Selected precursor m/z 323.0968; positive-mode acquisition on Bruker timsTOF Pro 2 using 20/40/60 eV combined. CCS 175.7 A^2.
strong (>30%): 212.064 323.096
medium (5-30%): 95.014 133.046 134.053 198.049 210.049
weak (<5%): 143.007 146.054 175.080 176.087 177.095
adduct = [M+H]+
neutral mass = 322.0884
precursor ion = C16H17ClFN2O2+
fragments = 212.064 C11H12ClFN+; 210.049 C11H10ClFN+; 198.049 C10H10ClFN+; 134.053 C9H7F+; 95.014 C5H3O2+
formula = C16H16ClFN2O2
rdbe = 9
groups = amide; tertiary amine; benzene ring; pyrrolidine; furan; aryl fluoride; aryl chloride
smiles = c1ccc(C(=O)NC2CCN(C)C2c2ccc(Cl)c(F)c2)o1
